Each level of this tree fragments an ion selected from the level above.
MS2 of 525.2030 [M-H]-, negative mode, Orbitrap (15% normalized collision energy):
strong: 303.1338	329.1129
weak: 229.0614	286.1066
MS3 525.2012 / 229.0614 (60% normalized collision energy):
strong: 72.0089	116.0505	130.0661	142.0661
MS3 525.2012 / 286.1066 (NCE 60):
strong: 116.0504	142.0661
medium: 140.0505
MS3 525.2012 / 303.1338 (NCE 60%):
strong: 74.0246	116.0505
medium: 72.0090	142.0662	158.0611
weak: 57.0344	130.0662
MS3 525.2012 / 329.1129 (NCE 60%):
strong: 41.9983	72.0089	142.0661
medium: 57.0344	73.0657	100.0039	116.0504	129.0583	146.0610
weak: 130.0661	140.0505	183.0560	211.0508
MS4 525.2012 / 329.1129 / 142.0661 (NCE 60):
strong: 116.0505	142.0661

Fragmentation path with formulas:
C31H29N2O6-, minus C19H20O3 gives C12H9N2O3-
C31H29N2O6-, minus C15H13NO2 gives C16H16NO4-
C31H29N2O6-, minus C15H10O2 gives C16H19N2O4-
C31H29N2O6-, minus C14H12O gives C17H17N2O5-, minus C7H9NO5 gives C10H8N-
Anyone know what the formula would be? C31H30N2O6
Which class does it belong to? Benzenoids / Fluorenes
Common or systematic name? Fmoc-D-Trp(Boc)-OH
Proposed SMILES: CC(C)(C)OC(=O)n1cc(CC(NC(=O)OCC2c3ccccc3-c3ccccc32)C(=O)O)c2ccccc21
